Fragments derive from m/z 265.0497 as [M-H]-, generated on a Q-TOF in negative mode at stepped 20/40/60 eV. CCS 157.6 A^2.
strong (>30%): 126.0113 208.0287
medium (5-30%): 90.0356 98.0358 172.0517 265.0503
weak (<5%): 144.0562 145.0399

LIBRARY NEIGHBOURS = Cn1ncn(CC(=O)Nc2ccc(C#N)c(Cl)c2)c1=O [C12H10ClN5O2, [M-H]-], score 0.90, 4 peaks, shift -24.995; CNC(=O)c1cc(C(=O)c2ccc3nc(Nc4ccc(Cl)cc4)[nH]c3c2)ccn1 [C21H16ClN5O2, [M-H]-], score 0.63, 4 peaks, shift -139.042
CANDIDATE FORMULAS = C11H11ClN4O2 (-0.3 ppm), C7H9F3N6S (+3.1 ppm), C6H13F3N2O4S (+8.1 ppm), C5H13ClF2N4O4 (-8.9 ppm); 40 CHNOPSFCl formulas within 10 ppm
FORMULA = C11H11ClN4O2
GROUPS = amide, benzene ring, aryl chloride
SMILES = Cn1ncn(CC(=O)Nc2ccccc2Cl)c1=O
